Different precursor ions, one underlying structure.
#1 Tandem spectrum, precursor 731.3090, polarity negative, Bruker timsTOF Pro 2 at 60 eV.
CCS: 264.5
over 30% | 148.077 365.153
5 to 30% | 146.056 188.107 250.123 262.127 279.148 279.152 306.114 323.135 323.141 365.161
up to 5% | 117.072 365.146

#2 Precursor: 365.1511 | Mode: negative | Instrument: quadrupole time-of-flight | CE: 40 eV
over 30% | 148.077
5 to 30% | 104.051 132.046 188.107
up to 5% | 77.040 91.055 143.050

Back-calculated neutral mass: 366.1581 from 731.3090 as [2M-H]-; 366.1584 from 365.1511 as [M-H]-.
FORMULA: C21H22N2O4
FRAGMENTS: from the [M-H]- precursor, 188.107 C12H14NO-, 148.077 C9H10NO-, 143.050 C10H7O-, 132.046 C8H6NO-, 104.051 C7H6N-
NAME: 3-{[2-(2-acetyl-1,2,3,4-tetrahydroisoquinolin-1-yl)acetamido]methyl}benzoic acid
SMILES: CC(=O)N1CCc2ccccc2C1CC(=O)NCc1cccc(C(=O)O)c1
